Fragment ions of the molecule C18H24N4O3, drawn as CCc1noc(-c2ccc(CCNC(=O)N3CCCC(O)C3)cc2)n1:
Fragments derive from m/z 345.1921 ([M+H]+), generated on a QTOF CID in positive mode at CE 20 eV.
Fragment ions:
> 30 %: 102.092; 345.193
5–30 %: 84.082; 128.072; 218.129
≤ 5 %: 201.103; 327.183
